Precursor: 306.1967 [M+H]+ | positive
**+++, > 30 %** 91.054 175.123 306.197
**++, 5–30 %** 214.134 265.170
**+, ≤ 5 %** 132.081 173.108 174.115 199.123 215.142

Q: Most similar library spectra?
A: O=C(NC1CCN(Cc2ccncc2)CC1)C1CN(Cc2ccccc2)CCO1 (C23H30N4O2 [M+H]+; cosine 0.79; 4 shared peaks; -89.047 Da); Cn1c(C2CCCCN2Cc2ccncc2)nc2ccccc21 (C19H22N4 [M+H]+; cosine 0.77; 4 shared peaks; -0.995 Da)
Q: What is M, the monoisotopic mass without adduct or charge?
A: 305.1892
Q: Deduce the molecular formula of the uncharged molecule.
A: C20H23N3
Q: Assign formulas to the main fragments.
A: 214.134 C13H16N3+, 175.123 C11H15N2+, 91.054 C7H7+
Q: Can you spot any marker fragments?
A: 91.054 = benzyl/tropylium
Q: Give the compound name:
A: (S)-2-(1,4-Dibenzylpiperazin-2-yl)acetonitrile
Q: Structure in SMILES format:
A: N1(Cc2ccccc2)CCN(Cc2ccccc2)C(CC#N)C1
Q: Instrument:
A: Orbitrap ID-X
Q: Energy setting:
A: NCE 20%
